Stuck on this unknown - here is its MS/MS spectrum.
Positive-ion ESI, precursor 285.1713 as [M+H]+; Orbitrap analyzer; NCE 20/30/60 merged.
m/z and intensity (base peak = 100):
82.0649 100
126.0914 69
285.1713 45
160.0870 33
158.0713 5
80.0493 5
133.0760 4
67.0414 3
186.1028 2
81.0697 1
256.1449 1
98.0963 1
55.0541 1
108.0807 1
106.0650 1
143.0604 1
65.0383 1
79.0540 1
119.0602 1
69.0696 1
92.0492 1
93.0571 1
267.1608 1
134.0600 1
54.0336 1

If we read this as [M+H]+, the neutral should be 285.1713 - 1.0073 = 284.1640 Da.
7 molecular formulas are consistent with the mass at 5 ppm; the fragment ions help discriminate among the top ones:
C16H20N4O +1.1 ppm, 100%
C13H21FN4O2 -2.9 ppm, 83%
C14H25N2O2P -4.7 ppm, 83%
We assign C16H20N4O, which fits the MS/MS peaks best (+1.1 ppm; RDBE = 9).
Assign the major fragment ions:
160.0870 C9H10N3+, loss of C7H11NO
158.0713 C9H8N3+, loss of C7H13NO
126.0914 C7H12NO+, loss of C9H9N3
82.0649 C5H8N+, loss of C11H13N3O
80.0493 C5H6N+, loss of C11H15N3O
Note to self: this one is O=C(CCC1CCNC1)Nc1ccc(-n2cccn2)cc1, C16H20N4O.
